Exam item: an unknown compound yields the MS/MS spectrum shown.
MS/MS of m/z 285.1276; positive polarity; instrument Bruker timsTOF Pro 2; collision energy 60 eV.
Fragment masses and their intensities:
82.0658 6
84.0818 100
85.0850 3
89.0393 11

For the [M+H]+ case the neutral comes to 285.1276 - 1.0073 = 284.1203 Da.
formula_candidates=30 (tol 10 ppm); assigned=C13H20N2O3S; error=+3.0 ppm; rdbe=5
Fragments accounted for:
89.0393 C7H5+, loss of C6H16N2O3S
84.0818 C5H10N+, loss of C8H11NO3S; tetrahydropyridinium (piperidine type)
82.0658 C5H8N+, loss of C8H13NO3S
The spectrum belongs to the C13H20N2O3S compound COCc1cccc(S(=O)(=O)NC2CCCNC2)c1.
